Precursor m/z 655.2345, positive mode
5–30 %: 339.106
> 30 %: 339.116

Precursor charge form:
[2M+Na]+
Molecular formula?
C17H20N2O2S
Which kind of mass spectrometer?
Bruker timsTOF Pro 2
CE:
40 eV
Collision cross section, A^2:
238.8
